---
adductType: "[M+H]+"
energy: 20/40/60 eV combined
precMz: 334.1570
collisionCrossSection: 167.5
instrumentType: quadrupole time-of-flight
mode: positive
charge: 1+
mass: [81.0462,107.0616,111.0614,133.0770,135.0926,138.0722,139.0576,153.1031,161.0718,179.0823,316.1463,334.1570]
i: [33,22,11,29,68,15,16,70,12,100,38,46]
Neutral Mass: 333.1489
Candidate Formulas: C12H24ClN7S (-1.6 ppm), C17H20FN3O3 (+2.6 ppm), C22H20FNO (-9.5 ppm), C16H28ClNO2S (-9.6 ppm); 49 CHNOPSFCl formulas within 10 ppm
Formula: C17H20FN3O3
Neutral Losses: H2O (water) to 316.1463
Groups: amide; alcohol; benzene ring; pyrazole; aryl fluoride
Smiles: O=C(NCc1ccc(CO)c(F)c1)C1CCCOC1c1ccn[nH]1
